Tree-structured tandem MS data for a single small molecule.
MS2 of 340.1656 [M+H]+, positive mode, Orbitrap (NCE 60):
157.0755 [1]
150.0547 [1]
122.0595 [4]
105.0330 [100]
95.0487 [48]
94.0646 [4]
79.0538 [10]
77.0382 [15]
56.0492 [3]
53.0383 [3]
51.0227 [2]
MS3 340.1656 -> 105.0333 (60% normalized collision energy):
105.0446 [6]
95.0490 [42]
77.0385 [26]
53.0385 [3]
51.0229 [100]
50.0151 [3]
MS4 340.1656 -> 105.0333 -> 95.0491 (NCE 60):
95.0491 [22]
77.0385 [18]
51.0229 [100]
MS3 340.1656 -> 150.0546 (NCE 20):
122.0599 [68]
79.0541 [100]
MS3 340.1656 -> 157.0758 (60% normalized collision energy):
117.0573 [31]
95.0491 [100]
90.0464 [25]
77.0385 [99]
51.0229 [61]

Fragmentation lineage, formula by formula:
C19H22N3O3+ -(C12H17N3O2)-> C7H5O+
C19H22N3O3+ -(C11H14N2O)-> C8H8NO2+
C19H22N3O3+ -(C9H13NO3)-> C10H9N2+
Formula	C19H21N3O3
Smiles	CCc1cc(C(=O)N2CCN(C(=O)c3ccccc3)CC2)cc(=O)[nH]1
Name	4-(4-benzoylpiperazine-1-carbonyl)-6-ethyl-1,2-dihydropyridin-2-one
